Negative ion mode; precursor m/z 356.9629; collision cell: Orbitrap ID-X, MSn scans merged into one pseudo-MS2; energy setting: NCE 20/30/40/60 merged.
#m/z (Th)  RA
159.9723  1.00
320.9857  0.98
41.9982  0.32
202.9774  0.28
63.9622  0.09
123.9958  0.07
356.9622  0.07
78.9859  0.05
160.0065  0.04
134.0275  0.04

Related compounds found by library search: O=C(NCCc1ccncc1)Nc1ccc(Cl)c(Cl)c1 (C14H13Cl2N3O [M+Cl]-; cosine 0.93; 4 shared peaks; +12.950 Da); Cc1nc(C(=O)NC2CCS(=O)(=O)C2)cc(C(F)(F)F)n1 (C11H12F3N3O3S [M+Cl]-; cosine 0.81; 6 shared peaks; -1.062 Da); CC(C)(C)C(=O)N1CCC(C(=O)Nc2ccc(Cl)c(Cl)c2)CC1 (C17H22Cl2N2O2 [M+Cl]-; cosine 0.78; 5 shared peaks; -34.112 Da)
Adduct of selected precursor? [M+Cl]-
Formula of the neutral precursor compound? C11H12Cl2N2O3S
Identify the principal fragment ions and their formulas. 320.9857 C11H11Cl2N2O3S-; 159.9723 C6H4Cl2N-; 41.9982 CNO-
Losses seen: ClH (hydrogen chloride) to 320.9857
Do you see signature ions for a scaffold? 41.9982 = cyanate
Hydrogen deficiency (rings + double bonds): 6
Which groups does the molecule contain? sulfone; urea; benzene ring; aryl chloride
Assigned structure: O=C(Nc1ccc(Cl)c(Cl)c1)NC1CCS(=O)(=O)C1
Substance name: 1-(3,4-dichlorophenyl)-3-(1,1-dioxidotetrahydrothiophen-3-yl)urea
